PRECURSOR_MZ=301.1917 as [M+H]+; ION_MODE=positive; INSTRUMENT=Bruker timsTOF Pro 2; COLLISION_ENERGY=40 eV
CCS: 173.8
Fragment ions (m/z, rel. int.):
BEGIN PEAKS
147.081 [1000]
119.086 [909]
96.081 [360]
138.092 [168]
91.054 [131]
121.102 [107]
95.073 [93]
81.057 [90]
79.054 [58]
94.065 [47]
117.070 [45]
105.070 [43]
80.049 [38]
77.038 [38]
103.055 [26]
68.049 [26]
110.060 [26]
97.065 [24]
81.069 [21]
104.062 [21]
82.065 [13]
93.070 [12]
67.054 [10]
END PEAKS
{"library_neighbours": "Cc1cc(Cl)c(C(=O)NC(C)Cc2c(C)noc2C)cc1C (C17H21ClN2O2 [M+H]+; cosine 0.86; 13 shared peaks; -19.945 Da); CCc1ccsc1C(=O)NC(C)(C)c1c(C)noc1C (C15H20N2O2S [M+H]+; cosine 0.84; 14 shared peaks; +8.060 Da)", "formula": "C18H24N2O2", "fragments": "147.081 C10H11O+; 138.092 C8H12NO+; 121.102 C9H13+; 119.086 C9H11+; 96.081 C6H10N+; 95.073 C6H9N+; 94.065 C6H8N+; 81.057 C5H7N+", "diagnostic_ions": "77.038 = phenyl", "name": "N-[1-(3,5-dimethyl-1,2-oxazol-4-yl)propan-2-yl]-2,4,6-trimethylbenzamide", "smiles": "Cc1cc(C)c(C(=O)NC(C)Cc2c(C)noc2C)c(C)c1"}
